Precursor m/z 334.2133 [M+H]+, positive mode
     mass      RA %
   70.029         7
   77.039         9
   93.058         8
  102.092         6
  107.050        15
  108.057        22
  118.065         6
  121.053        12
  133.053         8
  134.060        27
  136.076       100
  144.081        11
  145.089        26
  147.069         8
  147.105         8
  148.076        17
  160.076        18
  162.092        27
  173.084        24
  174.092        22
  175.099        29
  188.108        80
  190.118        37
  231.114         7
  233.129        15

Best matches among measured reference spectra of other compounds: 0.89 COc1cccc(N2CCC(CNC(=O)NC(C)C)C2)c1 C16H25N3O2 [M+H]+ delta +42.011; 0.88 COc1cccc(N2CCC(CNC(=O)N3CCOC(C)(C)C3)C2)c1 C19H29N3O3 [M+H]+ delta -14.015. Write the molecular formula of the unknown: C18H27N3O3. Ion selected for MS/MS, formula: C18H28N3O3+. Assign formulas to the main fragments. 188.108 C12H14NO+; 175.099 C11H13NO+; 162.092 C10H12NO+; 136.076 C8H10NO+; 134.060 C8H8NO+. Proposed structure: COc1cccc(N2CCC(CNC(=O)N3CCOC(C)C3)C2)c1. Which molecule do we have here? N-{[1-(3-methoxyphenyl)pyrrolidin-3-yl]methyl}-2-methylmorpholine-4-carboxamide. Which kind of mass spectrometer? Bruker timsTOF Pro 2. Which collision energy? 60 eV. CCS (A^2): 183.0.
